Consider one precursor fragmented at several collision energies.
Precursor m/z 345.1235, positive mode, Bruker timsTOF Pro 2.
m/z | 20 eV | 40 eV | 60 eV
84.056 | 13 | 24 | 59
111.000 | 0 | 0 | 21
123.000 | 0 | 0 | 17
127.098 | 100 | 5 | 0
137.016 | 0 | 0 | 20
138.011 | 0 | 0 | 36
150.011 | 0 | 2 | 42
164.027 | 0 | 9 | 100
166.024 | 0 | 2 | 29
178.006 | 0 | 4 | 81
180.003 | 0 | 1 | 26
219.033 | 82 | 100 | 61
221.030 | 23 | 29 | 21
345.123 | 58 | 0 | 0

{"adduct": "[M+H]+", "fragments": "219.033 C11H8ClN2O+, 127.098 C5H11N4+, 111.000 C6H4Cl+, 84.056 C3H6N3+", "formula": "C16H17ClN6O", "smiles": "Cc1[nH]c(-c2cccc(Cl)c2)nc1C(=O)N(C)Cc1ncnn1C"}
